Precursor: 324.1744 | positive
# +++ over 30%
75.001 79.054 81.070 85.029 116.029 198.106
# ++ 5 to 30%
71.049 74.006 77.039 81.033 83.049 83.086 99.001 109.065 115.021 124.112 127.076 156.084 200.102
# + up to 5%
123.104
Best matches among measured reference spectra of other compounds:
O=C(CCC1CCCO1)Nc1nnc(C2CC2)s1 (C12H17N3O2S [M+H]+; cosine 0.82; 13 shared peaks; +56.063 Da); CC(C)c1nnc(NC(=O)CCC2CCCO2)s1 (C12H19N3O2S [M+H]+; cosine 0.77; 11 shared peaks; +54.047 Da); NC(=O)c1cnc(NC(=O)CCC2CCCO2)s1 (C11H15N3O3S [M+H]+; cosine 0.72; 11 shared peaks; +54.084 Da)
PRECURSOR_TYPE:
[M+H]+
Which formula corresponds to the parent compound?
C16H25N3O2S
Compound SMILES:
O=C(CCC1CCCO1)Nc1nnc(CC2CCCCC2)s1
Name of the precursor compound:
N-[5-(cyclohexylmethyl)-1,3,4-thiadiazol-2-yl]-3-(oxolan-2-yl)propanamide
Which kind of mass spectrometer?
Bruker timsTOF Pro 2
Energy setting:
60 eV
CCS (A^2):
181.5
